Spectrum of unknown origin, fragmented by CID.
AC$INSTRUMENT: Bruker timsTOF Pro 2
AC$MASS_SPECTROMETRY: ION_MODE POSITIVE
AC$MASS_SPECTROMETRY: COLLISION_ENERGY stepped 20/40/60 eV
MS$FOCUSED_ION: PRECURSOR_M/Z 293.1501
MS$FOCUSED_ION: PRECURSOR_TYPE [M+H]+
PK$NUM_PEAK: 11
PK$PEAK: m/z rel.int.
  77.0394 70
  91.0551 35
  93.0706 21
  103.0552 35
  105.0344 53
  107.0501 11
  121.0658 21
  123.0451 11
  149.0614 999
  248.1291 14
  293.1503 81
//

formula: C15H20N2O4
smiles: CC1OCCN(Cc2cccc3c2OCCO3)C1C(N)=O
